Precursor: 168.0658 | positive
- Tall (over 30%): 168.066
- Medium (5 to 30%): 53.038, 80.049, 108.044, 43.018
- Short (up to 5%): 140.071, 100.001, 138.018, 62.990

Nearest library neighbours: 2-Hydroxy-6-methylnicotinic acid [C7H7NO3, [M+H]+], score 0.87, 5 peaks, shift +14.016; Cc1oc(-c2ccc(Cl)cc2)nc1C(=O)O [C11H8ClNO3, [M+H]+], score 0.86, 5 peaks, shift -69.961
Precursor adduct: [M+H]+
Which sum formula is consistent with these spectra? C8H9NO3
Fragment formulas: 140.071 C7H10NO2+, 138.018 C6H4NO3+, 108.044 C6H6NO+, 80.049 C5H6N+
Sum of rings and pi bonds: 5
Which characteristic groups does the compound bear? carboxylic acid
Structure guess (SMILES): Cc1oc(C2CC2)nc1C(=O)O
MS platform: Orbitrap ID-X, MSn scans merged into one pseudo-MS2
Which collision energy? stepped or merged NCE 15/20/40/45/60
